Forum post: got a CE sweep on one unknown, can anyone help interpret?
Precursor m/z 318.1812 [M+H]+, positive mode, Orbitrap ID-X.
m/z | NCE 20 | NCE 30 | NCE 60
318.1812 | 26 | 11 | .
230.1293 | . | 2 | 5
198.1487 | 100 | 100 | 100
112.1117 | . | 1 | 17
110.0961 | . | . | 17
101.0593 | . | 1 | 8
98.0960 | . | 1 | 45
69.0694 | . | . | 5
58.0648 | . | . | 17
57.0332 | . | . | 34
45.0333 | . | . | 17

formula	C17H23N3O3
smiles	N#Cc1ccnc(OCC2CCN(CC3COCCO3)CC2)c1
